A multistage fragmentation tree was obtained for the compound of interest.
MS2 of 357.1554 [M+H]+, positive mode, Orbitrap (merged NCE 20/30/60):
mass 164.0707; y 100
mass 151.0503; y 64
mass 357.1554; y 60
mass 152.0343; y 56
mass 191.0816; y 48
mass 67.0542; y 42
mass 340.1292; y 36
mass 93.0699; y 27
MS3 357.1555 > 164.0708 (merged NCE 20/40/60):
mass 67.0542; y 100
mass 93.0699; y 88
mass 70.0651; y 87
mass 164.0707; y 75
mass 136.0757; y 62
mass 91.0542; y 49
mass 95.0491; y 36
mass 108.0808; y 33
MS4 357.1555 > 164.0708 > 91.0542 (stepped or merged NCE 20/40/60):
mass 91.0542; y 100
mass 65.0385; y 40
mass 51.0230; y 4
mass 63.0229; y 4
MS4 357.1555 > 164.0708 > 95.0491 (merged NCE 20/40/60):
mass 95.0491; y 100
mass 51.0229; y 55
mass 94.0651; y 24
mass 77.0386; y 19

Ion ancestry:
C18H21N4O4+ -(C9H11N3O2)-> C9H10NO2+ -(C3H3NO)-> C6H7O+
Question: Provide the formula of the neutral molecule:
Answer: C18H20N4O4
Question: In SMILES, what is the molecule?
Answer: CC(C)c1cc(C(=O)N2CC3CC2C3c2ocnc2C(N)=O)cc(=O)[nH]1
